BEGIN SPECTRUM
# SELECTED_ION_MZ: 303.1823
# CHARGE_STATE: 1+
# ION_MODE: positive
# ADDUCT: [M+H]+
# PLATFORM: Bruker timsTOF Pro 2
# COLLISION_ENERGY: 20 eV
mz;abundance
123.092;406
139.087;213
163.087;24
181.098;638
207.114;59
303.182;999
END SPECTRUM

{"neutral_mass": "302.1743", "formula": "C16H22N4O2", "precursor_ion": "C16H23N4O2+", "fragments": "181.098 C9H13N2O2+; 139.087 C7H11N2O+; 123.092 C7H11N2+", "smiles": "COc1ccc(C)nc1NC(=O)CC(C)c1c(C)n[nH]c1C"}
